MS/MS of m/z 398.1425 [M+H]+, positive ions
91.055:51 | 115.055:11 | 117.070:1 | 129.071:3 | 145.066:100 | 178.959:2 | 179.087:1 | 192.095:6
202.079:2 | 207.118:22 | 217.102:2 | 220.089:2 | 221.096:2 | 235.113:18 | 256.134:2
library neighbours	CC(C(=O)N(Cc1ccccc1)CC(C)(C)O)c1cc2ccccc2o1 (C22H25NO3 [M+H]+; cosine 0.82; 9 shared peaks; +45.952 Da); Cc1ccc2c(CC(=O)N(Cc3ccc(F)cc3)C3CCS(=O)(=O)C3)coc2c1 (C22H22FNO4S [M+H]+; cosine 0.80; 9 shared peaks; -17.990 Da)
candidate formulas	C21H21FN3O2P (-0.8 ppm), C22H23NO4S (+1.1 ppm), C14H22ClF2N5O4 (+6.0 ppm), C16H23ClF3N3O3 (-7.0 ppm), C15H23ClF3N5S (+9.4 ppm); 127 CHNOPSFCl formulas within 10 ppm
formula	C22H23NO4S
fragments	145.066 C10H9O+; 129.071 C10H9+; 115.055 C9H7+; 91.055 C7H7+
smiles	Cc1ccc2occ(CC(=O)N(Cc3ccccc3)C3CCS(=O)(=O)C3)c2c1
instrument	Bruker timsTOF Pro 2
collision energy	40 eV
ccs	190.8
